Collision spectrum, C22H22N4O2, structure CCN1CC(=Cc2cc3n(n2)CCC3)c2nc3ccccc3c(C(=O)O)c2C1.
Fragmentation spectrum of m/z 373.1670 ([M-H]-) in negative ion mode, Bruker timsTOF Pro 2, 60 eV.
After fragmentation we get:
mz,intensity,formula
105.0461,13,C6H5N2-
107.0612,22,C6H7N2-
167.0610,26,C11H7N2-
179.0629,8,C12H7N2-
180.0677,13,
181.0782,7,C12H9N2-
193.0762,18,
205.0722,6,
205.0791,6,C14H9N2-
218.0707,17,
232.0866,7,
241.0764,18,C17H9N2-
242.0870,7,C17H10N2-
243.0934,30,C17H11N2-
244.0883,6,C16H10N3-
271.1000,7,C17H11N4-
272.1196,18,C18H14N3-
286.1338,7,
299.1307,100,C19H15N4-
301.1451,12,C19H17N4-
